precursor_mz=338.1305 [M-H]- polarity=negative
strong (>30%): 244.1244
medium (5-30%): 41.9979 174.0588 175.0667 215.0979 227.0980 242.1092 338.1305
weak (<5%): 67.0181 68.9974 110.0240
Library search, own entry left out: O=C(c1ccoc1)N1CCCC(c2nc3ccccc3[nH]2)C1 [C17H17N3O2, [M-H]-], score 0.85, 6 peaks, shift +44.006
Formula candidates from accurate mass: C19H18FN3O2 (-1.6 ppm), C22H17N3O (+1.8 ppm), C14H21N5O3S (+3.7 ppm), C16H19F2N3O3 (-4.9 ppm); 28 CHNOPSFCl formulas within 5 ppm
Which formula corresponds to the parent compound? C19H18FN3O2
Structure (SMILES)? O=C(c1ccoc1)N1CCCC(c2cc(-c3ccc(F)cc3)n[nH]2)C1
Exam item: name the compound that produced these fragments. 3-[3-(4-FLUOROPHENYL)-1H-PYRAZOL-5-YL]-1-(FURAN-3-CARBONYL)PIPERIDINE
Instrument: Orbitrap ID-X
Energy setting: NCE 45%
